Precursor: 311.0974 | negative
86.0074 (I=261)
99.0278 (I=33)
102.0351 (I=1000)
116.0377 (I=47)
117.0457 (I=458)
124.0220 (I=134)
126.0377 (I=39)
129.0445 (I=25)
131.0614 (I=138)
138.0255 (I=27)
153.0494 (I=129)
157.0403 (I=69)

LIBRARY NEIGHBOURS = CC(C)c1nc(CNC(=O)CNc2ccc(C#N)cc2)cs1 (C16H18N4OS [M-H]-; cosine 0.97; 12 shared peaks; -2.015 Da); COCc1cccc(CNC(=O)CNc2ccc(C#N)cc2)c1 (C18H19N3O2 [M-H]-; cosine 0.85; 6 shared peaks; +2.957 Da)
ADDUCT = [M-H]-
FORMULA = C16H16N4OS
FRAGMENTS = 131.0614 C8H7N2-, 124.0220 C6H6NS-, 117.0457 C7H5N2-, 102.0351 C7H4N-, 86.0074 C3H4NS-
SMILES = N#Cc1ccc(NCC(=O)NCc2csc(C3CC3)n2)cc1
INSTRUMENT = Bruker timsTOF Pro 2
COLLISION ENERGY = 40 eV
CCS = 183.6
